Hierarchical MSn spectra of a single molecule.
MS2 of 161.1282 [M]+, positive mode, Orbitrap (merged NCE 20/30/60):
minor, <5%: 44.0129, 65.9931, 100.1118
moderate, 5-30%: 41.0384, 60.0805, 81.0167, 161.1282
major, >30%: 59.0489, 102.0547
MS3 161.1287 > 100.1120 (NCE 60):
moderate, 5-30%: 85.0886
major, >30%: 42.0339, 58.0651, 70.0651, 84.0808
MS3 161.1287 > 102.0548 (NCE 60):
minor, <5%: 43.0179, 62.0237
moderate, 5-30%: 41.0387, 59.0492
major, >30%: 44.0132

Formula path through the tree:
C7H17N2O2+ -(CH3NO2)-> C6H14N+
C7H17N2O2+ -(C3H9N)-> C4H8NO2+
Question: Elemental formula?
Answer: C7H17N2O2+
Question: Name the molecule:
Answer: bethanechol
Question: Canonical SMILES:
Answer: CC(C[N+](C)(C)C)OC(N)=O
